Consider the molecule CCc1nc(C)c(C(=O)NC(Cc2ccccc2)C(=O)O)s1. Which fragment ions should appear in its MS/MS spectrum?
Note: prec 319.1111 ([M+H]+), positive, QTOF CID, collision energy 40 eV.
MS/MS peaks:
273.106 39 C15H17N2OS+
185.051 3
181.043 3 C8H9N2OS+
171.059 2 C7H11N2OS+
154.033 100 C7H8NOS+
128.053 31 C6H10NS+
127.045 24 C6H9NS+
126.038 16 C6H8NS+
120.081 27 C8H10N+
113.030 13 C5H7NS+
73.011 5
70.996 14
CCS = 176.1
